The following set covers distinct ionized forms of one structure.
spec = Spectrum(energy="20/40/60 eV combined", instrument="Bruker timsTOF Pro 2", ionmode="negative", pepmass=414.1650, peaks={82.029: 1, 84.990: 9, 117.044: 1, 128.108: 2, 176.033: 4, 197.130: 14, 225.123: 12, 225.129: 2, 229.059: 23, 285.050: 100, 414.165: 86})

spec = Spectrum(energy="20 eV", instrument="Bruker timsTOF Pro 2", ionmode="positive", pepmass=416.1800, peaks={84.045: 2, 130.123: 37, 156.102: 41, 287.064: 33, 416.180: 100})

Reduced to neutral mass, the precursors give 415.1723 from 414.1650 as [M-H]-; 415.1727 from 416.1800 as [M+H]+.
1. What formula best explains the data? C19H24F3N3O4
2. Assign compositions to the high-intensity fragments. from the [M-H]- precursor, 285.050 C12H8F3N2O3-; 229.059 C10H8F3N2O-; 197.130 C10H17N2O2-; 176.033 C7H5F3NO-; 84.990 CF3O-
3. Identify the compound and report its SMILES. CCC1CN(C(=O)NC2CCN(c3cccc(OC(F)(F)F)c3)C2=O)CC(C)O1
